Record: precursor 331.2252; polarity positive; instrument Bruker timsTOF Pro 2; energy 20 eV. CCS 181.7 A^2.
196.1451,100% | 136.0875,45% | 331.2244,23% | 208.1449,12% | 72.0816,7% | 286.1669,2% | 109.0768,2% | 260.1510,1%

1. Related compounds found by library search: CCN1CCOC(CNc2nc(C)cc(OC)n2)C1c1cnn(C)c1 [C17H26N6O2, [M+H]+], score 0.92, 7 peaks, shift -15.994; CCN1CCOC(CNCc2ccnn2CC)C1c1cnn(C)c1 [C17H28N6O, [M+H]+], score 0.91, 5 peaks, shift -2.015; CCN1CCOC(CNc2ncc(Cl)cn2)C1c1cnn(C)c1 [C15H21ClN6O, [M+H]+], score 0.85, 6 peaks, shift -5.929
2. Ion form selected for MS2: [M+H]+
3. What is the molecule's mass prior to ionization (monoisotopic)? 330.2168
4. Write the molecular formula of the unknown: C17H26N6O
5. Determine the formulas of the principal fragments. 208.1449 C11H18N3O+, 196.1451 C10H18N3O+, 136.0875 C7H10N3+, 72.0816 C4H10N+
6. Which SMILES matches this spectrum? CCN1CCOC(CNc2ncc(C)c(C)n2)C1c1cnn(C)c1
7. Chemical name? N-{[(2S,3S)-4-ethyl-3-(1-methyl-1H-pyrazol-4-yl)morpholin-2-yl]methyl}-4,5-dimethylpyrimidin-2-amine
